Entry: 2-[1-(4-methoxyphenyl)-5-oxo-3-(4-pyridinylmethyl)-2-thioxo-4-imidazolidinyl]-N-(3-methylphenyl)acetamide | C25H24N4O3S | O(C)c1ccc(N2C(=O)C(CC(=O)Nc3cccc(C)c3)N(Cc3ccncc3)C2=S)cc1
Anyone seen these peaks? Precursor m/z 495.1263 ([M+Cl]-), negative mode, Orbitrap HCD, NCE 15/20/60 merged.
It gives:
- 272.085/100
- 459.148/16
- 149.017/8
- 256.090/4
- 107.037/3
- 103.029/3
- 238.097/2
